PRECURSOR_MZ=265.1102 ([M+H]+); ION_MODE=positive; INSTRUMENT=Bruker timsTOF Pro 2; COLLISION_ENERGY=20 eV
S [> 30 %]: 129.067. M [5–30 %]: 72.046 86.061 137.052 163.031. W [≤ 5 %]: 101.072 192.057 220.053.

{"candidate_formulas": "C13H17N2O2P (+0.6 ppm), C12H13FN4O2 (+2.5 ppm), C9H17ClF4N2 (+4.9 ppm), C13H22Cl2O (-7.0 ppm), C11H17FO6 (+7.6 ppm); 20 CHNOPSFCl formulas within 10 ppm", "formula": "C12H13FN4O2", "precursor_ion": "C12H14FN4O2+", "groups": "amide; benzene ring; aryl fluoride", "smiles": "CN(C)C(=O)CNc1nc(-c2ccc(F)cc2)no1", "name": "2-{[3-(4-fluorophenyl)-1,2,4-oxadiazol-5-yl]amino}-N,N-dimethylacetamide"}
